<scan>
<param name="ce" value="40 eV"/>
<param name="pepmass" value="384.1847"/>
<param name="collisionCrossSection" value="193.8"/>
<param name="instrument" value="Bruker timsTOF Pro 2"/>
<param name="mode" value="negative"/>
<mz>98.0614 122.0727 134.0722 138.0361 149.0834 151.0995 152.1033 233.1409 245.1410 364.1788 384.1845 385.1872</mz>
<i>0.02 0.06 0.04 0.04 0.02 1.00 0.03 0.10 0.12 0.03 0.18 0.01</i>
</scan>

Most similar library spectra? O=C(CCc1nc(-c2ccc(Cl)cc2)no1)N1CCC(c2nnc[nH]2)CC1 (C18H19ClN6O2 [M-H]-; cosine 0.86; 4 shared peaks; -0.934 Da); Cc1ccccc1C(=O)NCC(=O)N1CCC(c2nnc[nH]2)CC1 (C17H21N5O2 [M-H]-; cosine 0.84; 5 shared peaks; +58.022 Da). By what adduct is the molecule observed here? [M-H]-. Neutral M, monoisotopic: 385.1914. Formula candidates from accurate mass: C20H24FN5O2 (+1.5 ppm), C14H26F3N5O4 (-4.4 ppm), C16H33Cl2N3O3 (+5.4 ppm); 57 CHNOPSFCl formulas within 10 ppm. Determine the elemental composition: C20H24FN5O2. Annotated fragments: 245.1410 C13H17N4O-; 233.1409 C12H17N4O-; 151.0995 C7H11N4-. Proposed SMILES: O=C(c1ccc(F)cc1)N1CCCC(C(=O)N2CCC(c3nnc[nH]3)CC2)C1. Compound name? 1-[1-(4-fluorobenzoyl)piperidine-3-carbonyl]-4-(4H-1,2,4-triazol-3-yl)piperidine.
